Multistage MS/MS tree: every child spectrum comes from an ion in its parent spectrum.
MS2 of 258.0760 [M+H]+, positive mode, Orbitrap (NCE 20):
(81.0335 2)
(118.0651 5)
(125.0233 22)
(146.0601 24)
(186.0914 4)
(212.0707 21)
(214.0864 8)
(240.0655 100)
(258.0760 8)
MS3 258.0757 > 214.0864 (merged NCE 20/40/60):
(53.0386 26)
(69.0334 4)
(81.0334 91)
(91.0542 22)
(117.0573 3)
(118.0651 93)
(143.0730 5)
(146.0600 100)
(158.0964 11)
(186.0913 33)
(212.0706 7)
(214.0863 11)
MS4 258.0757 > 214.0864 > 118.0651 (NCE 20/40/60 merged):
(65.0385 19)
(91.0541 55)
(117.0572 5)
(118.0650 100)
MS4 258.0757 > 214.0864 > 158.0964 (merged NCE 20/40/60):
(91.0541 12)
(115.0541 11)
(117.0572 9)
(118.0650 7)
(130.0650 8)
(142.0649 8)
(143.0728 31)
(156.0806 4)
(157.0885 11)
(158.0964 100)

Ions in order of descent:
C14H12NO4+ -(CO2)-> C13H12NO2+ -(C5H4O2)-> C8H8N+
C14H12NO4+ -(CO2)-> C13H12NO2+ -(C2O2)-> C11H12N+
{"formula": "C14H11NO4", "smiles": "O=C(O)c1occc1CN1C(=O)Cc2ccccc21"}
